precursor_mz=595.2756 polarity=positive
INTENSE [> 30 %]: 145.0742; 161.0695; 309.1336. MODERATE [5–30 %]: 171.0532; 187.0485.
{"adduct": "[2M+Na]+", "formula": "C15H18N4O2", "precursor_ion": "C30H36N8NaO4+", "fragments": "187.0485 C8H8N2NaO2+; 161.0695 C7H10N2NaO+; 145.0742 C7H10N2Na+", "smiles": "COc1ccc(C)nc1NC(=O)NC(C)c1ccccn1", "instrument": "Bruker timsTOF Pro 2", "collision_energy": "40 eV", "ccs": "253.7"}
